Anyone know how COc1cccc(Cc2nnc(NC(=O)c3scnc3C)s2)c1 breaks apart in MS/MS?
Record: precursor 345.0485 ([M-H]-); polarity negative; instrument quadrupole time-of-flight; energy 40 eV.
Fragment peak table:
70.9973:71 98.0077:147 166.0080:999
Collision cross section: 186.2
